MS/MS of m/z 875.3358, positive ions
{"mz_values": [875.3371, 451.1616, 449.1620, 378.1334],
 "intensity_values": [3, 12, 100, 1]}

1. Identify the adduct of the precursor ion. [2M+Na]+
2. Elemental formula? C22H26N4O3S
3. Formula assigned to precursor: C44H52N8NaO6S2+
4. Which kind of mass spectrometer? Bruker timsTOF Pro 2
5. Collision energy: 20/40/60 eV combined
6. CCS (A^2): 284.0
